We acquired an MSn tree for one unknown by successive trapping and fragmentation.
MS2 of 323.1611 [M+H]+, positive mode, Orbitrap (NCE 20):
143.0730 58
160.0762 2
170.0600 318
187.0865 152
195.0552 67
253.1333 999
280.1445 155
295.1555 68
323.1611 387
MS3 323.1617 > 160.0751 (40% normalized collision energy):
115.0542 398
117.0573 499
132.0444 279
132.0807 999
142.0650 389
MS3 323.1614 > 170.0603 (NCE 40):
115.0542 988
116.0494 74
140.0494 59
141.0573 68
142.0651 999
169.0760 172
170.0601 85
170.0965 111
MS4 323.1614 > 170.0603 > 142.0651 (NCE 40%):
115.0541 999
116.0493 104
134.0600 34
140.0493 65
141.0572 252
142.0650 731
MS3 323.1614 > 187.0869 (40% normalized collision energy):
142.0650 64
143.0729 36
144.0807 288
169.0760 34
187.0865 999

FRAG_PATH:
C17H19N6O+ -(C6H11N5)-> C11H8NO+ -(CO)-> C10H8N+
C17H19N6O+ -(C6H8N4)-> C11H11N2O+
{"formula": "C17H18N6O", "smiles": "c12ccc(C(=O)NC3(c4nn[nH]n4)CCCC3)cc1c(C)ccn2"}
